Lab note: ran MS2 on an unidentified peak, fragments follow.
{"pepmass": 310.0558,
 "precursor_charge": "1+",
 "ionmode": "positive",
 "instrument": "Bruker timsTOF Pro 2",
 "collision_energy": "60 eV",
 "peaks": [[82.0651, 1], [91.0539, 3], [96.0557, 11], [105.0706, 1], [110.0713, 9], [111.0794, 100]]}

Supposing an [M+H]+ ion, M works out to 310.0558 - 1.0073 = 309.0485 Da.
Elemental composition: C13H16BrN3O, +2.7 ppm, RDBE 7.
What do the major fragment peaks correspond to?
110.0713 C5H8N3+, loss of C8H9BrO
96.0557 C4H6N3+, loss of C9H11BrO
Compound: Cc1cc(OCc2nnc(C)n2C)c(C)cc1Br; Formula: C13H16BrN3O
